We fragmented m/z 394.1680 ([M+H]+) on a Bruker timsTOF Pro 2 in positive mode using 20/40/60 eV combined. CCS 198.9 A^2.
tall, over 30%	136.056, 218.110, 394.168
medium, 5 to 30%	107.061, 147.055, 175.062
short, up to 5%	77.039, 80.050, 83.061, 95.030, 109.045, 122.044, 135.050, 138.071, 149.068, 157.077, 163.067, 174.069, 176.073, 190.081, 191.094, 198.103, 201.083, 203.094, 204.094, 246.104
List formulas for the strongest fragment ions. 218.110 C12H13FN3+; 147.055 C8H7N2O+; 107.061 C6H7N2+
Neutral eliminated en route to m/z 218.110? C9H8N2O2
Based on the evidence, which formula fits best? C21H20FN5O2
Structural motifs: methoxy; aniline nitrogen; benzene ring; pyrazole; aryl fluoride
Output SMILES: COc1ccc(-c2noc(C(C)Nc3cnn(-c4ccccc4F)c3C)n2)cc1
